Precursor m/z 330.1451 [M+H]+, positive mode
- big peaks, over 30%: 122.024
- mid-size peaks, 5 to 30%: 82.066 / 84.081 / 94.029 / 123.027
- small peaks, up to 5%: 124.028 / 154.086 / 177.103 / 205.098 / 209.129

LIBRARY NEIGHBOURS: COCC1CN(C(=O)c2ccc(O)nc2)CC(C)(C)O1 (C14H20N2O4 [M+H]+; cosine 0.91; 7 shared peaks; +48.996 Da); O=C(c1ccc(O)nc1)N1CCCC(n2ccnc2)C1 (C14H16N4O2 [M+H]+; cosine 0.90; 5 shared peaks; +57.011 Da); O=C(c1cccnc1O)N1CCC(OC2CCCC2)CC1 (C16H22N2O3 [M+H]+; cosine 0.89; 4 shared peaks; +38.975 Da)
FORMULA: C17H19N3O4
PRECURSOR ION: C17H20N3O4+
NAME: methyl 1-[1-(6-hydroxypyridine-3-carbonyl)piperidin-4-yl]-1H-pyrrole-2-carboxylate
SMILES: COC(=O)c1cccn1C1CCN(C(=O)c2ccc(O)nc2)CC1
INSTRUMENT: Bruker timsTOF Pro 2
COLLISION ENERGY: 40 eV
CCS: 177.6
